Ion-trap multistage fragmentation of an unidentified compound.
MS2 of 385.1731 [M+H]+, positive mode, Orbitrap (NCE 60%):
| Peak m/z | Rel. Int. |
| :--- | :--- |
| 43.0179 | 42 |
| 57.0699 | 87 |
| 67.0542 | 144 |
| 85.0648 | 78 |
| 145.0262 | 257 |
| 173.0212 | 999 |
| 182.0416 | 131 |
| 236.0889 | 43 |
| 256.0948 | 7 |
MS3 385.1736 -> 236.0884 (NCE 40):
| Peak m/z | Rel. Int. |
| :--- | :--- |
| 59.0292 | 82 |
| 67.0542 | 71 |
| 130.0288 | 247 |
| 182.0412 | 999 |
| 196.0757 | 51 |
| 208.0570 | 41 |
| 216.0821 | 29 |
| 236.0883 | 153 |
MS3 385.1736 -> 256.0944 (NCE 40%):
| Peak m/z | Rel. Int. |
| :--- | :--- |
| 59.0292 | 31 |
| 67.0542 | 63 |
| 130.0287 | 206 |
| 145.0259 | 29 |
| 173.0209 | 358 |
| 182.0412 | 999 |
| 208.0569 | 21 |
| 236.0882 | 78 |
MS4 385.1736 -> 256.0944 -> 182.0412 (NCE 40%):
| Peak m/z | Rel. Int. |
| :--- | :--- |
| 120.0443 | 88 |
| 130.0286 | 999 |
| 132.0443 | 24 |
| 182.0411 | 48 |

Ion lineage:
C19H24F3N2O3+ -(C6H12FNO2)-> C13H12F2NO+
C19H24F3N2O3+ -(C6H11NO2)-> C13H13F3NO+ -(C4H7F)-> C9H6F2NO+
Question: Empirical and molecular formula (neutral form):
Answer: C19H23F3N2O3
Question: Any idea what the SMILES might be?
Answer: O=C(NC1CCN(C(=O)c2ccccc2C(F)(F)F)CC1)C1CCOCC1
